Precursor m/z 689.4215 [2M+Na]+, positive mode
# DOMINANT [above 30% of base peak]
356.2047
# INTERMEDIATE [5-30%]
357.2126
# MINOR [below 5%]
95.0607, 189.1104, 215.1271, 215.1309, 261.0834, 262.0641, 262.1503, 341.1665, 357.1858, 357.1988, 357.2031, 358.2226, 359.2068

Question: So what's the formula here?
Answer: C17H27N5O2
Question: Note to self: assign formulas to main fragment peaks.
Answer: 215.1271 C10H16N4Na+
Question: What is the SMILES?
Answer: CN(CCC(=O)N1CCOCC1)C1CCCN(c2cccnn2)C1
Question: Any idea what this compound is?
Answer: 3-{methyl[1-(pyridazin-3-yl)piperidin-3-yl]amino}-1-(morpholin-4-yl)propan-1-one
Question: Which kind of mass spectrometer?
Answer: Bruker timsTOF Pro 2
Question: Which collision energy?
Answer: 60 eV
Question: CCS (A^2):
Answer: 255.4
